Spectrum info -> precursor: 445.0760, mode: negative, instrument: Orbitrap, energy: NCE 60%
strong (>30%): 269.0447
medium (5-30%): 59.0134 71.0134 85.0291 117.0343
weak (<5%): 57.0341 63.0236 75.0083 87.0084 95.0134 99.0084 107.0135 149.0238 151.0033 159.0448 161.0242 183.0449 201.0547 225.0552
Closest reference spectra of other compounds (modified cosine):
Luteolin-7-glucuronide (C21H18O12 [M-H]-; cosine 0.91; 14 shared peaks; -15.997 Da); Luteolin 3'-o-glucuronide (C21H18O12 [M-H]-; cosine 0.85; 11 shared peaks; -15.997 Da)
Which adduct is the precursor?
[M-H]-
What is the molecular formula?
C21H18O11
Interpreted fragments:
269.0447 C15H9O5-; 85.0291 C4H5O2-; 59.0134 C2H3O2-
Losses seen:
C6H8O6 (an anhydro-hexuronic acid) to 269.0447
Substructure-indicative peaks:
151.0033 = flavonoid A-ring RDA ion (1,3A-), 59.0134 = acetate or sugar cross-ring ion
What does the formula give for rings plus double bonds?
13
What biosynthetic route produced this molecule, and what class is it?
Shikimates and Phenylpropanoids > Flavonoids
Structural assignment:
O=C(O)C1OC(Oc2cc(O)c3c(=O)cc(-c4ccc(O)cc4)oc3c2)C(O)C(O)C1O
Annotated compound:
apigenin-7-O-glucuronide
Isolated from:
Tanacetum parthenium, Scutellaria baicalensis, Scutellaria albida and others
